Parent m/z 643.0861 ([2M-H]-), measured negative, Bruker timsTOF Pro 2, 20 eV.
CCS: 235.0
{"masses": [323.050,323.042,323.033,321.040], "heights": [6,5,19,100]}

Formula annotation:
C13H11ClN4O4
